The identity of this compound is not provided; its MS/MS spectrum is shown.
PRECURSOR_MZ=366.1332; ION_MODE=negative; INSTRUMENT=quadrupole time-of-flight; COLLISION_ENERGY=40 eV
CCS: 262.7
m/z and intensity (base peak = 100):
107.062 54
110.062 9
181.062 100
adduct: [M+Cl]-
formula: C16H21N5O3
smiles: Cc1ccc(NC(=O)NC(c2nc(C)no2)C2CCOCC2)cn1
